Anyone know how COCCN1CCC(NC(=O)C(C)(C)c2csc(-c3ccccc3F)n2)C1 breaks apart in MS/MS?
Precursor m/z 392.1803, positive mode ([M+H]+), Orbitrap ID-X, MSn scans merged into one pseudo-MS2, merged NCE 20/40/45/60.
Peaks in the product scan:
strong (>30%): 392.180 [C20H27FN3O2S+] 220.059 [C12H11FNS+] 128.107 [C7H14NO+]
medium (5-30%): 99.026 96.081 [C6H10N+] 65.038 [C5H5+] 59.049 [C3H7O+] 58.995
